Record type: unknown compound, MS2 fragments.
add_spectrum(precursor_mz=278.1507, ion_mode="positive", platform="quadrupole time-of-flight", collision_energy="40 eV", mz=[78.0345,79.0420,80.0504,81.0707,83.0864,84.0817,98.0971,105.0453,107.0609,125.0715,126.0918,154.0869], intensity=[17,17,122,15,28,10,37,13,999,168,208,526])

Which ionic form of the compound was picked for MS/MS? [M+H]+
What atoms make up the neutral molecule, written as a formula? C14H19N3O3
Structure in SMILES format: O=C(CC1CCCCNC1=O)Nc1cnccc1CO
What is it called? N-[4-(hydroxymethyl)pyridin-3-yl]-2-(2-oxoazepan-3-yl)acetamide
